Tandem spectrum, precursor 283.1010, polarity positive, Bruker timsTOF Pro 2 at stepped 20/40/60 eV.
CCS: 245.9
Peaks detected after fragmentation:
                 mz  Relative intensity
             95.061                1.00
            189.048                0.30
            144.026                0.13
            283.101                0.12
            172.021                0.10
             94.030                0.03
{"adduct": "[M+H]+", "formula": "C12H12F2N4O2", "smiles": "Cc1cn[nH]c1CNC(=O)c1ccc(OC(F)F)cn1"}
